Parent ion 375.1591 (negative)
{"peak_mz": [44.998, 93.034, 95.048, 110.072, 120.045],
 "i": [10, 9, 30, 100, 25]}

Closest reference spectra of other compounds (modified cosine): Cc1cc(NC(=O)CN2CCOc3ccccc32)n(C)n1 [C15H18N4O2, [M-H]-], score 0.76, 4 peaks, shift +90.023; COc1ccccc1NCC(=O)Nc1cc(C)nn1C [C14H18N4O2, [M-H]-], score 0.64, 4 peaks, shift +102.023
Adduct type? [M+Cl]-
Candidate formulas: C19H24N4O2 (-0.7 ppm), C19H32OS2 (+0.7 ppm), C16H33FO2S2 (-2.7 ppm), C12H21FN10O (+3.9 ppm), C16H25FN4O3 (-4.0 ppm); 18 CHNOPSFCl formulas within 5 ppm
Which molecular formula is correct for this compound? C19H24N4O2
What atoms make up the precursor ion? C19H24ClN4O2-
How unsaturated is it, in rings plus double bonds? 10
Which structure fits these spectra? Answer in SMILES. Cc1cc(NC(=O)NC2CC3(CCCC3)Oc3ccccc32)n(C)n1
Name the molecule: 1-{3,4-dihydrospiro[1-benzopyran-2,1'-cyclopentan]-4-yl}-3-(1,3-dimethyl-1H-pyrazol-5-yl)urea
Instrument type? Orbitrap ID-X
Collision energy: 60% (normalized)
